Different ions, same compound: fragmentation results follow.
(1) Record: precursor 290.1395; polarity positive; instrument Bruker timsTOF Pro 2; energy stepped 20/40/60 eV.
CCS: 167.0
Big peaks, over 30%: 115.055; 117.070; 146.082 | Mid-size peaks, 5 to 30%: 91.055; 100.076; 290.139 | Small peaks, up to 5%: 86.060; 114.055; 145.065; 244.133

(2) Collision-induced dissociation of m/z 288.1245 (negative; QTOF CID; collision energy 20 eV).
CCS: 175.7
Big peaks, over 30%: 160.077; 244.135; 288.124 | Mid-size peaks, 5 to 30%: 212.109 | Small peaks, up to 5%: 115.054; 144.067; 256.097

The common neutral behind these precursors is 289.1322 from 290.1395 as [M+H]+, 289.1318 from 288.1245 as [M-H]-.
FORMULA: C16H19NO4
FRAGMENTS: from the [M+H]+ precursor, 146.082 C6H12NO3+; 117.070 C9H9+; 115.055 C9H7+; 100.076 C5H10NO+; 91.055 C7H7+
SMILES: COC1(C(=O)O)CCN(C(=O)C2Cc3ccccc3C2)C1
